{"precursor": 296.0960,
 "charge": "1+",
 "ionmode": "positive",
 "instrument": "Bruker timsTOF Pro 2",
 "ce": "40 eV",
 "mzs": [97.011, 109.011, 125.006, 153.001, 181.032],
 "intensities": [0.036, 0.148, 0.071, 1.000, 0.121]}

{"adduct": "[M+H]+", "neutral_mass": "295.0878", "candidate_formulas": "C13H15FN3O2P (+0.4 ppm), C8H16F3NO7 (+2.8 ppm), C14H17NO4S (+3.0 ppm), C10H17NO9 (-5.4 ppm); 36 CHNOPSFCl formulas within 10 ppm", "formula": "C14H17NO4S", "precursor_ion": "C14H18NO4S+", "name": "(1s,3s)-3-[2-(ethanesulfinyl)benzamido]cyclobutane-1-carboxylic acid", "smiles": "CCS(=O)c1ccccc1C(=O)NC1CC(C(=O)O)C1"}
